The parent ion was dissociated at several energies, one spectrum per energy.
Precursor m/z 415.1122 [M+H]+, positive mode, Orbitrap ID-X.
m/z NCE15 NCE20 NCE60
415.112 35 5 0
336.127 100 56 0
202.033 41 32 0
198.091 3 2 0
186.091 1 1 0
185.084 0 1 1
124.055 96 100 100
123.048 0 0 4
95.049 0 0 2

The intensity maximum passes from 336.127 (C20H17FN2O2+) at low energy to 124.055 (C7H7FN+) at high energy.
{"fragments": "336.127 C20H17FN2O2+, 202.033 C8H9FNO2S+, 124.055 C7H7FN+", "formula": "C21H19FN2O4S", "name": "2-[2-fluoro(methylsulfonyl)anilino]-N-(4-phenoxyphenyl)acetamide", "smiles": "c1ccc(N(CC(=O)Nc2ccc(Oc3ccccc3)cc2)S(C)(=O)=O)c(F)c1"}
